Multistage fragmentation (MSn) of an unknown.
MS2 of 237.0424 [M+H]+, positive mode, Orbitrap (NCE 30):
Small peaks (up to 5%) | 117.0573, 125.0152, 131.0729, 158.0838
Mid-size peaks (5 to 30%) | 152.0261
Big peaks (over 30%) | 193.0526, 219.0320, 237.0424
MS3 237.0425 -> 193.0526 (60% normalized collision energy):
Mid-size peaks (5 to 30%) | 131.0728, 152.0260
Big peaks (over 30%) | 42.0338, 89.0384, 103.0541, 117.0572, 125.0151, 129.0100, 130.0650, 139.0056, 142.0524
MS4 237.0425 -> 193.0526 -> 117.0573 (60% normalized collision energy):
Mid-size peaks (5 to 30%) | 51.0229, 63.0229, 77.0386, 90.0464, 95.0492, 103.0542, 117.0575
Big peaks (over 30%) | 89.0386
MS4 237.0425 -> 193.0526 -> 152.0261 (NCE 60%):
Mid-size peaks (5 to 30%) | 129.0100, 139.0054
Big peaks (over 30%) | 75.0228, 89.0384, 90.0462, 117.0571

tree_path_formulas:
C11H10ClN2O2+ -(CO2)-> C10H10ClN2+ -(C2H3N)-> C8H7ClN+
{"formula": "C11H9ClN2O2", "name": "3-(2-chlorophenyl)-1-methyl-1H-pyrazole-4-carboxylic acid", "smiles": "Cn1cc(C(=O)O)c(-c2ccccc2Cl)n1"}
